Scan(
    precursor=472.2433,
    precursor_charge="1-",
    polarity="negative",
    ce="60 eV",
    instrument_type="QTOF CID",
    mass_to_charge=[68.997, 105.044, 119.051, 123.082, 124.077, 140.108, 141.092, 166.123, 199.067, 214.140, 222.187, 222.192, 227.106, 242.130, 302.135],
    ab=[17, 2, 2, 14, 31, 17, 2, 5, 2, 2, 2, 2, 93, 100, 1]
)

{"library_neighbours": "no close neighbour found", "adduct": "[M+HCOO]-", "candidate_formulas": "C22H32F3N3O2 (+1.0 ppm), C17H33ClF3N7 (+3.0 ppm), C15H29F4N9O (+4.6 ppm), C16H35ClFN7O3 (-5.4 ppm), C14H34FN9O3S (-9.0 ppm); 67 CHNOPSFCl formulas within 10 ppm", "formula": "C22H32F3N3O2", "fragments": "242.130 C14H16N3O-, 124.077 C7H10NO-, 68.997 CF3-", "groups": "amide; trifluoromethyl", "smiles": "Cn1ccc(C(NC(=O)C2CCC(NC(=O)CC3CCCCC3)CC2)C(F)(F)F)c1", "name": "4-(2-cyclohexylacetamido)-N-[2,2,2-trifluoro-1-(1-methyl-1H-pyrrol-3-yl)ethyl]cyclohexane-1-carboxamide"}
